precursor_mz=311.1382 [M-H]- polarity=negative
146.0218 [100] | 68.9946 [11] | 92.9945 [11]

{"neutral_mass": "312.1449", "candidate_formulas": "C16H19F3N2O (+1.7 ppm), C14H24N4S2 (+4.0 ppm), C10H24N4O5S (-4.1 ppm), C16H22F2N2S (-5.4 ppm), C11H26ClN4O2P (-8.7 ppm); 36 CHNOPSFCl formulas within 10 ppm", "formula": "C16H19F3N2O", "precursor_ion": "C16H18F3N2O-", "smiles": "O=C(NCCC1CC2CCC1C2)c1cccnc1C(F)(F)F", "name": "N-(2-{bicyclo[2.2.1]heptan-2-yl}ethyl)-2-(trifluoromethyl)pyridine-3-carboxamide", "instrument": "Bruker timsTOF Pro 2", "collision_energy": "60 eV", "ccs": "172.5"}
